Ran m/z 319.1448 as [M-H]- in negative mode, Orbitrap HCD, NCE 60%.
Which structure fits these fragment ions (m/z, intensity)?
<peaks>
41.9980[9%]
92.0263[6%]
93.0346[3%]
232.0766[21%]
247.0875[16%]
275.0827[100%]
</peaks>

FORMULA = C20H20N2O2
NAME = 4-isopropoxy-N-(2-methylquinolin-5-yl)benzamide
SMILES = Cc1ccc2c(NC(=O)c3ccc(OC(C)C)cc3)cccc2n1
